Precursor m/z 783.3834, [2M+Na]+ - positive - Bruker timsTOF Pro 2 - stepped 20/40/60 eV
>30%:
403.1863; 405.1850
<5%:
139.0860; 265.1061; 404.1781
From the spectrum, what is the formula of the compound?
C19H29ClN4O2
Tentative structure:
CNC(=O)CCN(C)C(=O)NCC1CCN(Cc2ccccc2Cl)CC1
